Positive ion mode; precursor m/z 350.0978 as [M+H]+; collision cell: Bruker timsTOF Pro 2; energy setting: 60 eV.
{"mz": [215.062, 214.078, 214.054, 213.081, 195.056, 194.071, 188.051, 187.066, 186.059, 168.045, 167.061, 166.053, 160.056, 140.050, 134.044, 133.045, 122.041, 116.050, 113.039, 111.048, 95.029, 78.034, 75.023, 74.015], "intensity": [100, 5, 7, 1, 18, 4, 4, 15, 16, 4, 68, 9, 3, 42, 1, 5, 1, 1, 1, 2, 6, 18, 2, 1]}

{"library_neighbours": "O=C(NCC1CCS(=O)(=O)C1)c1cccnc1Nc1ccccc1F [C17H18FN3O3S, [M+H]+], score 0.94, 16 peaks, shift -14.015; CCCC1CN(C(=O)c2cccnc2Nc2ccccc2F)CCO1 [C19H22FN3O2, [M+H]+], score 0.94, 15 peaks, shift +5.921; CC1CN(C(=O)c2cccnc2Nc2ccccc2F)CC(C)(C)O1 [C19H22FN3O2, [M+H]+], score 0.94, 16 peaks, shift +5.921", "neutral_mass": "349.0896", "formula": "C16H16FN3O3S", "precursor_ion": "C16H17FN3O3S+", "fragments": "215.062 C12H8FN2O+; 195.056 C12H7N2O+; 187.066 C11H8FN2+; 167.061 C11H7N2+; 78.034 C5H4N+", "rdbe": "10", "smiles": "O=C(NC1CCS(=O)(=O)C1)c1cccnc1Nc1ccccc1F", "name": "N-(1,1-dioxo-1lambda6-thiolan-3-yl)-2-[(2-fluorophenyl)amino]pyridine-3-carboxamide"}
